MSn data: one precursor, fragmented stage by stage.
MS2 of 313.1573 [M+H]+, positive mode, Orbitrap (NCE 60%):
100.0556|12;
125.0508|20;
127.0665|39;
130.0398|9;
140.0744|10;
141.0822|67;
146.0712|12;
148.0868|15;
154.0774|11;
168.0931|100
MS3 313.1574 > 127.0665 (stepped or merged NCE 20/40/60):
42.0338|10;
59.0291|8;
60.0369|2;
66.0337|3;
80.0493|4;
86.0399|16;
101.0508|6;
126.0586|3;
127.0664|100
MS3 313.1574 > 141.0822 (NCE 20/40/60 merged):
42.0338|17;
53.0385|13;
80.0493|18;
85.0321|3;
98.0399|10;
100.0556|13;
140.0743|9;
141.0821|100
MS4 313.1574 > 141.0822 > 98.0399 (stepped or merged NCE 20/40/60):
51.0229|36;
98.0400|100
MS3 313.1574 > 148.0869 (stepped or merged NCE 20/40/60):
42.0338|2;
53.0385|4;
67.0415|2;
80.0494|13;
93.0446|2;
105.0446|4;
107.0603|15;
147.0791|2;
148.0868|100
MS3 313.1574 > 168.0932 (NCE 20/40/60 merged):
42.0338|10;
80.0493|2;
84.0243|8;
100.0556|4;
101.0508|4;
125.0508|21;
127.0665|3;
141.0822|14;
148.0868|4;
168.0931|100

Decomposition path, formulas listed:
C16H18FN6+ -(C10H10N4)-> C6H8FN2+
C16H18FN6+ -(C8H8FN3)-> C8H10N3+
C16H18FN6+ -(C8H7N3)-> C8H11FN3+
Which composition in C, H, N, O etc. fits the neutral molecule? C16H17FN6. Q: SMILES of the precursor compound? n1c(C)nc(N2CCN(c3ccc(C#N)nc3)CC2)c(F)c1C.
